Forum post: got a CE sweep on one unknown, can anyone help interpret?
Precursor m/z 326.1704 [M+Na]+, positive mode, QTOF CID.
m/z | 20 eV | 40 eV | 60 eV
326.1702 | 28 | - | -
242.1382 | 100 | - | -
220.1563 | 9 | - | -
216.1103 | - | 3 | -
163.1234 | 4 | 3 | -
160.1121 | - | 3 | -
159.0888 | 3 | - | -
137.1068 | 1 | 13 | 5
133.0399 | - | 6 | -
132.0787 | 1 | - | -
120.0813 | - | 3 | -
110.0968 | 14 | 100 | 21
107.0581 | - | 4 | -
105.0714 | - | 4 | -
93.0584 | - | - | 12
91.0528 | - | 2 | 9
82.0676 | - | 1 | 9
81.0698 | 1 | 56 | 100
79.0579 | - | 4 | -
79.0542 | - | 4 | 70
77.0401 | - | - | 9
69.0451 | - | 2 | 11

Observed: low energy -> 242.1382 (C11H17N5Na+) base peak; high energy -> 81.0698 (C6H9+) base peak.
fragments: 242.1382 C11H17N5Na+, 137.1068 C8H13N2+, 110.0968 C7H12N+, 81.0698 C6H9+, 79.0542 C6H7+, 69.0451 C3H5N2+
formula: C14H21N7O
smiles: Cc1nc(C2(NCc3nnnn3C3CC3)CCCCC2)no1
name: N-[(1-cyclopropyl-1H-1,2,3,4-tetrazol-5-yl)methyl]-1-(5-methyl-1,2,4-oxadiazol-3-yl)cyclohexan-1-amine
